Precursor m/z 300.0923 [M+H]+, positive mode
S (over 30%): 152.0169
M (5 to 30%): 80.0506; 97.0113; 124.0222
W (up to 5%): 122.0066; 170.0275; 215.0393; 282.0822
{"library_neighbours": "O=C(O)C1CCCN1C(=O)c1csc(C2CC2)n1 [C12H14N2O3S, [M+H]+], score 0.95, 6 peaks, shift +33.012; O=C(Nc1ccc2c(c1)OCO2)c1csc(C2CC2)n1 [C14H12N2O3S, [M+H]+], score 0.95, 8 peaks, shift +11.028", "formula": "C14H13N5OS", "fragments": "152.0169 C7H6NOS+; 124.0222 C6H6NS+", "smiles": "N#Cc1c(C2CC2)n[nH]c1NC(=O)c1csc(C2CC2)n1", "instrument": "Bruker timsTOF Pro 2", "collision_energy": "40 eV", "ccs": "173.1"}
